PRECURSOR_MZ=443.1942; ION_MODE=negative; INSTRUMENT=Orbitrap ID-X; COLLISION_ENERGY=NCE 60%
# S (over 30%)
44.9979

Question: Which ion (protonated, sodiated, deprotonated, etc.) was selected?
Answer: [M+HCOO]-
Question: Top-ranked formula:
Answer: C21H26N4O4
Question: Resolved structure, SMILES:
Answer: COc1ccc(CNC(=O)NCC(c2ccco2)n2nc(C)cc2C)cc1OC
